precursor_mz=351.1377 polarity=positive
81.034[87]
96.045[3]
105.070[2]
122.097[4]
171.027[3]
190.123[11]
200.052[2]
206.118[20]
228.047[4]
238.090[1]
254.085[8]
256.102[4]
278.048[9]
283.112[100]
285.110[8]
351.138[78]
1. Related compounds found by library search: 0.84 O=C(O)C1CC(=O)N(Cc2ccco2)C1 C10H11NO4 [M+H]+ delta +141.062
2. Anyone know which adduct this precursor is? [M+H]+
3. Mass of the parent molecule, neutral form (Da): 350.1300
4. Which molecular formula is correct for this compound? C17H22N2O4S
5. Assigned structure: CCN(CC)C(=O)c1cc(S(=O)(=O)NCc2ccco2)ccc1C
6. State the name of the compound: N,N-diethyl-5-{[(furan-2-yl)methyl]sulfamoyl}-2-methylbenzamide
7. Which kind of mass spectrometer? Bruker timsTOF Pro 2
8. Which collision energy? 20 eV
9. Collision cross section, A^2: 176.0
